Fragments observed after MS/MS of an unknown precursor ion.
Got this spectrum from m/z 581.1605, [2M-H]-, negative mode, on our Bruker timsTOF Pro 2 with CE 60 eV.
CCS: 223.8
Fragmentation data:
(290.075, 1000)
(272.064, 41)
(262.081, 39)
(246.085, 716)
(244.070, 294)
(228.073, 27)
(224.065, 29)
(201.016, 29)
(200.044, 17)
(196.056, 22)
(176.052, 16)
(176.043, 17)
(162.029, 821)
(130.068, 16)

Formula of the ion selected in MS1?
C22H23F6N6O6-
Peak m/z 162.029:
C5H3F3N3-
Q: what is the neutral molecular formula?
C11H12F3N3O3
Any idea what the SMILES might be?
n1nc(N2CCCC(O)(C(=O)O)C2)ccc1C(F)(F)F
